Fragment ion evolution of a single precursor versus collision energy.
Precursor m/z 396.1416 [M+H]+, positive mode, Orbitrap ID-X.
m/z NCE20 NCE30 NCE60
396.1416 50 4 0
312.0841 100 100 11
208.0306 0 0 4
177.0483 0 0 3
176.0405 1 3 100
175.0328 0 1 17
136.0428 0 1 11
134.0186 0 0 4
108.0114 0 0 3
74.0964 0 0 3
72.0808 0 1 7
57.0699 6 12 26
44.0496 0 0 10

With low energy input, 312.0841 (C13H18N3O2S2+) is the prominent product ion; with high energy input, 176.0405 (C9H8N2S+) is.
1. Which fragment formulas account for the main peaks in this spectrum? 312.0841 C13H18N3O2S2+, 176.0405 C9H8N2S+, 175.0328 C9H7N2S+, 136.0428 C4H10NO2S+, 57.0699 C4H9+
2. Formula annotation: C18H25N3O3S2
3. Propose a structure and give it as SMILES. CCC(C)C(=O)Nc1nc(-c2ccc(S(=O)(=O)N(CC)CC)cc2)cs1
4. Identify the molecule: FASN-IN-1
